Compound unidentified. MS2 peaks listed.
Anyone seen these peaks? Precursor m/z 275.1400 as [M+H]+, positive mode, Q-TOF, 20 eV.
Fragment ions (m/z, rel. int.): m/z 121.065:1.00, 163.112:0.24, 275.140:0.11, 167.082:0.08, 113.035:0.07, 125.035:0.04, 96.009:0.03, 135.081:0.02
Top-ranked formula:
C15H18N2O3
Exam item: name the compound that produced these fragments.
N-[3-(4-methoxyphenyl)-2-methylpropyl]-1,2-oxazole-3-carboxamide
Proposed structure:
COc1ccc(CC(C)CNC(=O)c2ccon2)cc1
